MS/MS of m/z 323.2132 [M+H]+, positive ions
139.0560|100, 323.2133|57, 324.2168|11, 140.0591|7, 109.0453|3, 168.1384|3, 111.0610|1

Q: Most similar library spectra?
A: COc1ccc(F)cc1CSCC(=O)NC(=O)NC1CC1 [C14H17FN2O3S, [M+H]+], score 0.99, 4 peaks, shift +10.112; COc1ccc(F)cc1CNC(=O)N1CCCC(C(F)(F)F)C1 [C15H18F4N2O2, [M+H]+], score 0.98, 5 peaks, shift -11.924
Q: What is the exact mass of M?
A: 322.2057
Q: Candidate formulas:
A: C19H31O2P (-0.8 ppm), C18H27FN2O2 (+0.8 ppm), C18H30N2OS (-6.1 ppm), C14H23FN8 (+9.2 ppm); 16 CHNOPSFCl formulas within 10 ppm
Q: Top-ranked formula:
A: C18H27FN2O2
Q: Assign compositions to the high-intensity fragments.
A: 139.0560 C8H8FO+; 109.0453 C7H6F+
Q: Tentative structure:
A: COc1ccc(F)cc1CNC1CCN(C(=O)C(C)(C)C)CC1
Q: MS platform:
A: Bruker timsTOF Pro 2
Q: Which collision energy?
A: 20 eV
Q: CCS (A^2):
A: 177.1
